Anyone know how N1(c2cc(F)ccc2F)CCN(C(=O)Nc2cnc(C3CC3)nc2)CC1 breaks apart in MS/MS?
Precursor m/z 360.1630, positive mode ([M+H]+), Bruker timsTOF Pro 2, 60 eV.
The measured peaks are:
"ProductMz","RA %"
"79.0296","10"
"80.0499","3"
"106.0415","19"
"107.0248","7"
"107.0613","17"
"109.0448","2"
"117.0458","2"
"122.0360","4"
"134.0357","76"
"134.0725","3"
"135.0465","9"
"152.0463","5"
"156.0629","10"
"160.0514","2"
"162.0673","100"
